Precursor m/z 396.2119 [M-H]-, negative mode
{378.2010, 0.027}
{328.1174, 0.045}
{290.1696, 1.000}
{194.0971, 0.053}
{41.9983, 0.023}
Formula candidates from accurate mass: C15H33ClFN7S (+0.3 ppm), C23H31N3OS (+1.0 ppm), C12H28FN9O5 (-1.4 ppm); 28 CHNOPSFCl formulas within 5 ppm
Deduce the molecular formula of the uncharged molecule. C23H31N3OS
Write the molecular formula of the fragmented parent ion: C23H30N3OS-
Which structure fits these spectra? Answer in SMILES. CN(C)C1CCCCC1NC(=S)NC(c1ccccc1)C(O)c1ccccc1
Instrument: Orbitrap ID-X
Which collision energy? merged NCE 15/20/60
